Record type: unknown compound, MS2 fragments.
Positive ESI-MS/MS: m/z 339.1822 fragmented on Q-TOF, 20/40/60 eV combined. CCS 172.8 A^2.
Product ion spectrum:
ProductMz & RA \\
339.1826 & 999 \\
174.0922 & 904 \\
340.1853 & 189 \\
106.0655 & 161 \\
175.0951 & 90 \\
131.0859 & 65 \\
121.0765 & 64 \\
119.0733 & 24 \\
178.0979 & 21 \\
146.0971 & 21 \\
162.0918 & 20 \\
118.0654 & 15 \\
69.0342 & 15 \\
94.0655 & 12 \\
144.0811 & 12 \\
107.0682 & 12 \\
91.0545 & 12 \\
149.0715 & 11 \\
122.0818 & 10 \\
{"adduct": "[M+H]+", "formula": "C19H22N4O2", "groups": "amide, lactam, benzene ring, imidazole", "smiles": "O=C(NCc1ccc(N2CCCC2=O)cc1)C1CCn2cncc2C1"}
